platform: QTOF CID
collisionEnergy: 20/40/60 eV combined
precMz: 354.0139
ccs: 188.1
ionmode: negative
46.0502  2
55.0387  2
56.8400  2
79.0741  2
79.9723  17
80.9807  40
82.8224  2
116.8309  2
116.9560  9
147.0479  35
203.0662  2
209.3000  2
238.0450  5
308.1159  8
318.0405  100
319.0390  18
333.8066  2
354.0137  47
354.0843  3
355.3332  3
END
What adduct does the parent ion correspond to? [M-H]-. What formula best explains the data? C14H14ClN3O2S2. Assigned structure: Cn1nc(CCNS(=O)(=O)c2ccc(Cl)s2)c2ccccc21.
